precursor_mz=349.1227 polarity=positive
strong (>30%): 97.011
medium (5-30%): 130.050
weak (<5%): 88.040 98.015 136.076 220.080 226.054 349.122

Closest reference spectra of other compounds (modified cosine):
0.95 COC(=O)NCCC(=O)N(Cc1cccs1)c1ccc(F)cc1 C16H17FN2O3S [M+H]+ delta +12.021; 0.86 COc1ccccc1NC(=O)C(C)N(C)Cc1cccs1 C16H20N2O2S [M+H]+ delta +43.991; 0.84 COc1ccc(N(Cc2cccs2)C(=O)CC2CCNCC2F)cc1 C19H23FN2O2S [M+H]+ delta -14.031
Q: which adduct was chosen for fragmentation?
[M+H]+
Neutral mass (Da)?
348.1144
Q: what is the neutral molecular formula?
C17H20N2O4S
Key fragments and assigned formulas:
130.050 C5H8NO3+, 97.011 C5H5S+, 88.040 C3H6NO2+
Can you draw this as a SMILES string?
COC(=O)NCCC(=O)N(Cc1cccs1)c1ccc(OC)cc1
Instrument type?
Bruker timsTOF Pro 2
Collision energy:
20 eV
CCS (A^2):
181.7
